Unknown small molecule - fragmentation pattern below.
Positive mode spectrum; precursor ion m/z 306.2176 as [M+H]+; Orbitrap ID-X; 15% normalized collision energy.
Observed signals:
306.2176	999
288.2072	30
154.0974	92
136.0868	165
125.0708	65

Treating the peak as [M+H]+ leaves a neutral of 306.2176 - 1.0073 = 305.2103 Da.
Got 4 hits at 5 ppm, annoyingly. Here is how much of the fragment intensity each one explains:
C17H27N3O2 0.0 ppm, 100%
C10H27N9S -2.3 ppm, 0%
C12H28ClN7 +2.8 ppm, 0%
C14H28FN3O3 -3.8 ppm, 9%
Fragment-based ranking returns C17H27N3O2; error = 0.0 ppm, RDBE = 6.
The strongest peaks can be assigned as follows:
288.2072 C17H26N3O+, loss of water (H2O)
154.0974 C7H12N3O+, loss of C10H16O
136.0868 C7H10N3+, loss of C10H18O2
125.0708 C6H9N2O+, loss of C11H19NO
Fragment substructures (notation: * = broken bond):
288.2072 *C1(c2ccnn2C)CN(C(=O)CCCC2CCCCC2)C1
154.0974 *N1CC(O)(c2ccnn2C)C1
136.0868 *N1CC(*)(c2ccnn2C)C1
In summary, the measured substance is Cn1nccc1C1(O)CN(C(=O)CCCC2CCCCC2)C1, of composition C17H27N3O2.
